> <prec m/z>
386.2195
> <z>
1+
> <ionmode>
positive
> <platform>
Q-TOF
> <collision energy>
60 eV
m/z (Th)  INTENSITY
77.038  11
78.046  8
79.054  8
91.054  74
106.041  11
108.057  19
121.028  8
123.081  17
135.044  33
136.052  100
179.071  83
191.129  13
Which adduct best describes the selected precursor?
[M+H]+
Calc. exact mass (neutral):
385.2114
Which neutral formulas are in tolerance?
C20H27N5O3 (+2.2 ppm), C11H32N9O2PS (-3.9 ppm), C15H27F4N5O2 (+5.5 ppm), C14H32ClN5O5 (+7.9 ppm); 52 CHNOPSFCl formulas within 10 ppm
What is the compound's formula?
C20H27N5O3
Write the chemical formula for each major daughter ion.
179.071 C10H11O3+; 135.044 C8H7O2+; 91.054 C7H7+
How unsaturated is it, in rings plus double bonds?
10
Annotation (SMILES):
CNc1cc(N2CCCC2CNC(=O)c2ccc(OC)c(OC)c2C)ncn1
Identified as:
3,4-dimethoxy-2-methyl-N-({1-[6-(methylamino)pyrimidin-4-yl]pyrrolidin-2-yl}methyl)benzamide
